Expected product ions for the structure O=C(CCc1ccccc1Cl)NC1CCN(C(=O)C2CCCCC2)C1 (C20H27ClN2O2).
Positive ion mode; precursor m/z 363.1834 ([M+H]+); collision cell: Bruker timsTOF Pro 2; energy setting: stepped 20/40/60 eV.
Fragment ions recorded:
> 70.066 16 (C4H8N+)
> 83.086 29 (C6H11+)
> 87.092 24 (C4H11N2+)
> 103.055 6 (C8H7+)
> 139.031 21 (C8H8Cl+)
> 197.165 11 (C11H21N2O+)
> 253.111 100 (C13H18ClN2O+)
> 363.184 78 (C20H28ClN2O2+)
CCS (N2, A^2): 185.4
